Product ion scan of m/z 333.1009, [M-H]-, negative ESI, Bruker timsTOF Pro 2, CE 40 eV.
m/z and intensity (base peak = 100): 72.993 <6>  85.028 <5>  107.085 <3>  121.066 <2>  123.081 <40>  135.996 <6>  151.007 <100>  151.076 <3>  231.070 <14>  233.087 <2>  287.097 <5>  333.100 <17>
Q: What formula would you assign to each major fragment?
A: 231.070 C13H12ClN2-; 151.007 C7H4ClN2-; 123.081 C8H11O-
Q: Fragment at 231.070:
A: C13H12ClN2-
Q: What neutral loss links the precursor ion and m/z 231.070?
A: C4H6O3
Q: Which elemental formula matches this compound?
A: C17H19ClN2O3
Q: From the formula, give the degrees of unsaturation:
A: 9
Q: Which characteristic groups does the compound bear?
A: carboxylic acid, aniline nitrogen, nitrile, benzene ring, piperidine, aryl chloride
Q: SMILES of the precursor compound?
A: C1CC(C2CCC(C(=O)O)O2)CCN1c1ccc(Cl)cc1C#N
